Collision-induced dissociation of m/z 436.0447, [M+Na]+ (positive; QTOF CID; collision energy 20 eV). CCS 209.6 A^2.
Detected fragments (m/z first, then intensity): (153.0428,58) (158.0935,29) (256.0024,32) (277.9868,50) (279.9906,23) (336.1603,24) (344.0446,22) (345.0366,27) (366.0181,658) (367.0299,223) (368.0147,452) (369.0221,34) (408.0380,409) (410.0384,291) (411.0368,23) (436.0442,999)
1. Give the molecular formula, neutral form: C18H13Cl2N7O
2. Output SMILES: c1cc(Cl)cc(Cl)c1-n1ccc(C(=O)NC(c2ccccc2)c2nn[nH]n2)n1
